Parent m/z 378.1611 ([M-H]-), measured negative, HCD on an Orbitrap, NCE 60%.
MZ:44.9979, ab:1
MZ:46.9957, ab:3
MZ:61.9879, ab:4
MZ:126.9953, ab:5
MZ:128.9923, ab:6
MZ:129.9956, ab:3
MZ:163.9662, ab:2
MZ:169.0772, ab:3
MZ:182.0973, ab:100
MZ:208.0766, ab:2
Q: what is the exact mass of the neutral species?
379.1685
Formula:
C25H21N3O
Compound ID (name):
Wnt-C59
Suggested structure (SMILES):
Cc1cc(-c2ccc(CC(=O)Nc3ccc(-c4cccnc4)cc3)cc2)ccn1
